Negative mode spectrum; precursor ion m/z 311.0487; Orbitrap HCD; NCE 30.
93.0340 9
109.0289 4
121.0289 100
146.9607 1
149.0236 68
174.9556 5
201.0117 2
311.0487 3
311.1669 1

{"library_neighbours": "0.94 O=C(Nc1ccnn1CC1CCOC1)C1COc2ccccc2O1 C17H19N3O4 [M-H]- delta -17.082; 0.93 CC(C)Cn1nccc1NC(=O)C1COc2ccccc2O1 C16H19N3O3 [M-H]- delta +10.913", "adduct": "[M-H]-", "formula": "C16H12N2O3S", "rdbe": "12", "smiles": "O=C(Nc1ccc2ncsc2c1)C1COc2ccccc2O1"}
